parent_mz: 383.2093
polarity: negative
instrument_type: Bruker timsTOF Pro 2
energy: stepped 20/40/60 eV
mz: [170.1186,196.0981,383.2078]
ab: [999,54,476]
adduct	[M-H]-
neutral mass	384.2161
precursor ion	C21H27N4O3-
fragments	196.0981 C10H14NO3-; 170.1186 C9H16NO2-
formula	C21H28N4O3
rdbe	10
groups	carboxylic acid, urea, benzene ring, imidazole
smiles	CC(NC(=O)NCc1nc2ccccc2n1C1CC1)C1CC(C(=O)O)C1(C)C
